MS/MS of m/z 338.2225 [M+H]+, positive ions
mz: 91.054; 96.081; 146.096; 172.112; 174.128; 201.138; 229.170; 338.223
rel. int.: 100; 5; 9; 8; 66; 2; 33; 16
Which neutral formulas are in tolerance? C21H27N3O (-0.6 ppm), C11H25F2N9O (+0.6 ppm), C13H31N5O3S (+1.4 ppm), C13H29ClFN7 (-1.4 ppm); 7 CHNOPSFCl formulas within 5 ppm. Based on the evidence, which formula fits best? C21H27N3O. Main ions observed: 229.170 C15H21N2+, 174.128 C12H16N+, 172.112 C12H14N+, 146.096 C10H12N+, 96.081 C6H10N+, 91.054 C7H7+. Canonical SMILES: Cc1cc(OC2CN(C3CCN(Cc4ccccc4)CC3)C2)ccn1. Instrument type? Orbitrap ID-X. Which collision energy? stepped or merged NCE 20/30/60.
